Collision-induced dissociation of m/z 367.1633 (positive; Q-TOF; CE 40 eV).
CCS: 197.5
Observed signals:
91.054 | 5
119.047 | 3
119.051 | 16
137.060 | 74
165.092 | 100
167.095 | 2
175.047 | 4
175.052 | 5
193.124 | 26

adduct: [M+Na]+
candidate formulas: C19H24N2O4 (+1.4 ppm), C13H25N6O3P (+4.4 ppm), C17H21FN6O (-5.8 ppm), C11H29ClN6O2S (-5.9 ppm), C10H23F3N8S (+6.5 ppm); 52 CHNOPSFCl formulas within 10 ppm
formula: C19H24N2O4
precursor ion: C19H24N2NaO4+
fragments: 193.124 C12H17O2+, 165.092 C10H13O2+, 137.060 C8H9O2+
smiles: CCOc1ccc(C(C)NC(=O)c2coc(C3CC3)n2)cc1OCC
name: 2-cyclopropyl-N-[1-(3,4-diethoxyphenyl)ethyl]-1,3-oxazole-4-carboxamide
